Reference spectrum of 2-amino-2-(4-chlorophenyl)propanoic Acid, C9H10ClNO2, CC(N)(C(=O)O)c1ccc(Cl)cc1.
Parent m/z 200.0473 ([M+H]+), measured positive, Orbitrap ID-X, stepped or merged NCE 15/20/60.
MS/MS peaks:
43.0177   21 (C2H3O+), 91.0539   6, 101.0382   3 (C8H5+), 102.0460   36 (C8H6+), 119.0488   8 (C8H7O+), 137.0150   50 (C8H6Cl+), 155.0257   7 (C8H8ClO+), 165.0102   10 (C9H6ClO+), 183.0208   100 (C9H8ClO2+)
